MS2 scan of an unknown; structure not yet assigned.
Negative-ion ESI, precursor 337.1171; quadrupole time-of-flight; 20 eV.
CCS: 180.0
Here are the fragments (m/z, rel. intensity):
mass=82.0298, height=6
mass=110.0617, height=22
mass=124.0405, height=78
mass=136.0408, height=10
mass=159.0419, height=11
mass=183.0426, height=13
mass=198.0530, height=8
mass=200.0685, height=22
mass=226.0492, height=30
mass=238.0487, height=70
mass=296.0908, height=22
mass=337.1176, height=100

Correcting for [M-H]-, the parent compound comes out at 337.1171 + 1.0073 = 338.1244 Da.
Of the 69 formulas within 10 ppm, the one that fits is C17H17F3N2O2 (+0.5 ppm, RDBE 9).
So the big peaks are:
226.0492 C11H7F3NO-, loss of C6H9NO
200.0685 C10H9F3N-, loss of C7H7NO2
183.0426 C10H6F3-, loss of C7H10N2O2
159.0419 C8H6F3-, loss of C9H10N2O2
136.0408 C7H6NO2-, loss of C10H10F3N
124.0405 C6H6NO2-, loss of C11H10F3N
110.0617 C6H8NO-, loss of C11H8F3NO
The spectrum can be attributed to 2-(3,5-dimethyl-1,2-oxazol-4-yl)-N-[(1R,2S)-2-[4-(trifluoromethyl)phenyl]cyclopropyl]acetamide, C17H17F3N2O2, Cc1noc(C)c1CC(=O)NC1CC1c1ccc(C(F)(F)F)cc1.
